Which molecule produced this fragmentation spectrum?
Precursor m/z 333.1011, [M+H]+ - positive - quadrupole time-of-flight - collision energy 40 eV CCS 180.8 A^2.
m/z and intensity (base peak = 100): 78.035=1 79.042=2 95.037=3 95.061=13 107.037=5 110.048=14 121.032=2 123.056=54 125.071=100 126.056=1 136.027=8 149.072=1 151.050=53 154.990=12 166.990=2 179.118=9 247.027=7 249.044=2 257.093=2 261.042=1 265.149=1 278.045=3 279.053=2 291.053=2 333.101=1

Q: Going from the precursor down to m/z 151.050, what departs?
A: C10H11ClO
Q: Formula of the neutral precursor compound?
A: C17H17ClN2O3
Q: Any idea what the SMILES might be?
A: COc1ccncc1NC(=O)c1c(Cl)cccc1OCC1CC1
